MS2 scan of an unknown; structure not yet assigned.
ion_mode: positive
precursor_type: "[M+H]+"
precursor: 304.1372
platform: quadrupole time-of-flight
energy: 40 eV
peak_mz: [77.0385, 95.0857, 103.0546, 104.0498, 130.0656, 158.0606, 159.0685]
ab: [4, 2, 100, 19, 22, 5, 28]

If [M+H]+ is correct, the neutral compound is 304.1372 - 1.0073 = 303.1299 Da.
Filtering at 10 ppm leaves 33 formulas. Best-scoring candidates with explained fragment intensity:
C15H15F2N5 +1.2 ppm, 100%
C17H21NO2S +2.1 ppm, 100%
C17H18FNO3 +9.4 ppm, 100%
C12H19F2N5S -9.9 ppm, 100%
Explained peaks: C17H21NO2S ties C15H15F2N5. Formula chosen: C17H21NO2S (+2.1 ppm, RDBE 8).
Assigned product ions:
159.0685 C10H9NO+, loss of C7H13OS
158.0606 C10H8NO+, loss of C7H14OS
130.0656 C9H8N+, loss of C8H14O2S
77.0385 C6H5+, loss of C11H17NO2S; phenyl
The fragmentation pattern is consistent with O=S(Cc1coc(-c2ccccc2)n1)CC1CCCCC1, formula C17H21NO2S.
